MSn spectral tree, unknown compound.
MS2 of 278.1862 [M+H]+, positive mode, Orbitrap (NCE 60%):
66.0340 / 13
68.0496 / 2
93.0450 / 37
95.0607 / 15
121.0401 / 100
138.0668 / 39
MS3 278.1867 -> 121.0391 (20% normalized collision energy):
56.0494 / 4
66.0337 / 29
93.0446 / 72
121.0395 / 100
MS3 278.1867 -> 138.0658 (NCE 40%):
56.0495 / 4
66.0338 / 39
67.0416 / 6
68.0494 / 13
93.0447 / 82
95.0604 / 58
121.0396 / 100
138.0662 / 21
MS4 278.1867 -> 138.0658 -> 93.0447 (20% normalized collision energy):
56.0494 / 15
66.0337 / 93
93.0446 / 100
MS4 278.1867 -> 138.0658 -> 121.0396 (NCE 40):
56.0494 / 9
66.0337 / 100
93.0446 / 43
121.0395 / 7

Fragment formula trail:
C15H24N3O2+ -(C9H19NO)-> C6H5N2O+
C15H24N3O2+ -(C9H16O)-> C6H8N3O+ -(CH3NO)-> C5H5N2+
C15H24N3O2+ -(C9H16O)-> C6H8N3O+ -(H3N)-> C6H5N2O+
Q: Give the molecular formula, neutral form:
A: C15H23N3O2
Q: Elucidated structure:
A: Cc1nnccc1C(=O)NC1(CO)CCCCCCC1
